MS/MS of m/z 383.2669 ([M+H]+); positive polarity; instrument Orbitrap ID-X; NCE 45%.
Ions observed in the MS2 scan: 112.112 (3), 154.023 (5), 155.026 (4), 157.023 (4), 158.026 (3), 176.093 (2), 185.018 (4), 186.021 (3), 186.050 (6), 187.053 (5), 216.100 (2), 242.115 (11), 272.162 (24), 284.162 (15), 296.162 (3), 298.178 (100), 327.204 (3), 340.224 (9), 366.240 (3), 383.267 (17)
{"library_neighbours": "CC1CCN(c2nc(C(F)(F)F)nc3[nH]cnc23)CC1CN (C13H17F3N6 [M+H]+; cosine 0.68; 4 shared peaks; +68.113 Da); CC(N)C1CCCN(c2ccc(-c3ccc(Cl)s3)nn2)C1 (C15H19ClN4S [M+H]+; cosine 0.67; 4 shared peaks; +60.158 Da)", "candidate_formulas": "C20H30N8 (+0.7 ppm), C19H35ClN6 (-4.1 ppm), C19H34N4O4 (+4.2 ppm); 15 CHNOPSFCl formulas within 5 ppm", "formula": "C20H30N8", "smiles": "c1(Nc2nc(N3CCNC(C(C)C)C3)nc3[nH]ccc23)cc(C(C)(C)C)[nH]n1", "name": "spastazoline"}
